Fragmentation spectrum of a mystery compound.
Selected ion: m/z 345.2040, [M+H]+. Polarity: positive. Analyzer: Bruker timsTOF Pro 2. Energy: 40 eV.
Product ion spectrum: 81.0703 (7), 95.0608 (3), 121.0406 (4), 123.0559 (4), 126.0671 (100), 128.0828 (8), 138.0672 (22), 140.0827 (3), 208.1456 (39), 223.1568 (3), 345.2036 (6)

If [M+H]+ is correct, the neutral compound is 345.2040 - 1.0073 = 344.1967 Da.
Against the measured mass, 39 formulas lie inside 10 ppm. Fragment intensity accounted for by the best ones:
C14H25FN6O3 -1.4 ppm, 100%
C17H24N6O2 +1.9 ppm, 100%
C15H29N4O3P -2.9 ppm, 100%
C16H29ClN4O2 -3.4 ppm, 100%
Fragment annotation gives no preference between C17H24N6O2 and C14H25FN6O3; C17H24N6O2 is the formula (+1.9 ppm, RDBE 9).
Fragments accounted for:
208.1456 C11H18N3O+, loss of C6H7N3O
138.0672 C6H8N3O+, loss of C11H17N3O
128.0828 C5H10N3O+, loss of C12H15N3O
126.0671 C5H8N3O+, loss of C12H17N3O
123.0559 C6H7N2O+, loss of C11H18N4O
121.0406 C6H5N2O+, loss of C11H20N4O
95.0608 C5H7N2+, loss of C12H18N4O2
81.0703 C6H9+, loss of C11H16N6O2
Explained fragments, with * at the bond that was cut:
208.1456 *C1CCCCC1Cc1nn(C)c(=O)n1C
138.0672 *NC(=O)c1cnnc(C)c1
128.0828 *Cc1nn(C)c(=O)n1C
126.0671 *Cc1nn(C)c(=O)n1C
Result: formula C17H24N6O2, SMILES Cc1cc(C(=O)NC2CCCCC2Cc2nn(C)c(=O)n2C)cnn1
